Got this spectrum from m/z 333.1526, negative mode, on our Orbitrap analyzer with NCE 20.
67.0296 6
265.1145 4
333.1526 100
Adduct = [M-H]-
Neutral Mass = 334.1605
Candidate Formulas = C17H28F2S2 (-0.5 ppm), C17H20F2N4O (-1.9 ppm), C12H23FN6O2S (+3.5 ppm); 20 CHNOPSFCl formulas within 5 ppm
Formula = C17H20F2N4O
Fragments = 67.0296 C3H3N2-
Smiles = CC(C(=O)Nc1ccc(F)c(F)c1)N1CCCC(n2cccn2)C1
